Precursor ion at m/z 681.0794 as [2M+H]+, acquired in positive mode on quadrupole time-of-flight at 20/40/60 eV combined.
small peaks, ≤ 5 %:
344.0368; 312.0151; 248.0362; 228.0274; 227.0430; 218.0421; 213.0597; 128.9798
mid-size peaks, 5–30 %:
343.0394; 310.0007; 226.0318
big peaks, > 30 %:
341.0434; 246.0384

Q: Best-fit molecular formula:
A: C14H13FN2O3S2
Q: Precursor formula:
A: C28H27F2N4O6S4+
Q: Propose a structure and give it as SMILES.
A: CNS(=O)(=O)c1ccc2c(c1)N(C(=O)c1sccc1F)CC2
